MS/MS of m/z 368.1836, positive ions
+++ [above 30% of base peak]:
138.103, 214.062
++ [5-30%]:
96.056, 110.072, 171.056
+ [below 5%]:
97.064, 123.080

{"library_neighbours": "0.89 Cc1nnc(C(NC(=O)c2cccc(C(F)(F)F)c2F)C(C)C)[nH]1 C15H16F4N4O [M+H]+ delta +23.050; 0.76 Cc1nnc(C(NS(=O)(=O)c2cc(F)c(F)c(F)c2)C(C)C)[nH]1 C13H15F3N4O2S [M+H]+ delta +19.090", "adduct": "[M+H]+", "formula": "C18H21N7O2", "fragments": "214.062 C11H8N3O2+, 138.103 C7H12N3+, 96.056 C4H6N3+", "smiles": "C(C)(C)C(NC(=O)c1cc(C(N)=O)n(-c2ccccc2)n1)c1nnc(C)[nH]1", "instrument": "Bruker timsTOF Pro 2", "collision_energy": "40 eV", "ccs": "197.3"}
